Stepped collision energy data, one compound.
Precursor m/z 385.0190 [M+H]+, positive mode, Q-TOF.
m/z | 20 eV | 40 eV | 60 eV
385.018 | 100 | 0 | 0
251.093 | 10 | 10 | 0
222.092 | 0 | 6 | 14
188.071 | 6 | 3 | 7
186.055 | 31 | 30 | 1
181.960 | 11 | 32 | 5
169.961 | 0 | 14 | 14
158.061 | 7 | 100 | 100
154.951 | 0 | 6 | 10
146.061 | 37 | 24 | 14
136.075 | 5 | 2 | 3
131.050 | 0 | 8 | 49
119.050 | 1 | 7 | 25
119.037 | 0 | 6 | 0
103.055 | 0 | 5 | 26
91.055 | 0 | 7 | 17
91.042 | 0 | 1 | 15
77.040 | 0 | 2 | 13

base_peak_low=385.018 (C18H14BrN2O3+); base_peak_high=158.061 (C10H8NO+)
fragments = 186.055 C11H8NO2+; 181.960 C7H5BrN+; 169.961 C6H5BrN+; 158.061 C10H8NO+; 154.951 C6H4Br+; 146.061 C9H8NO+; 119.050 C8H7O+; 103.055 C8H7+
formula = C18H13BrN2O3
smiles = O=C(Nc1ccccc1Br)c1cc(-c2ccc3c(c2)CCO3)no1
